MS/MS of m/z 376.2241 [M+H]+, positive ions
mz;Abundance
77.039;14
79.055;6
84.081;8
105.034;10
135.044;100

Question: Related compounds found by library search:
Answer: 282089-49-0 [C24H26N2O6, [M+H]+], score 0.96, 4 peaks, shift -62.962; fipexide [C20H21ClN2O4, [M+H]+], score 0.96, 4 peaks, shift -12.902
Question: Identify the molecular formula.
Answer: C20H29N3O4
Question: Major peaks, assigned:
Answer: 135.044 C8H7O2+, 105.034 C7H5O+, 84.081 C5H10N+, 79.055 C6H7+, 77.039 C6H5+
Question: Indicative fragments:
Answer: 135.044 = methylenedioxybenzyl or methoxybenzoyl, 84.081 = tetrahydropyridinium (piperidine type), 77.039 = phenyl
Question: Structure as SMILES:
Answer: CCC(CC)C(=O)N1CCC(NC(=O)NCc2ccc3c(c2)OCO3)CC1
Question: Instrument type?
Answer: Bruker timsTOF Pro 2
Question: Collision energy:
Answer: 60 eV
Question: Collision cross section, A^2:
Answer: 190.3
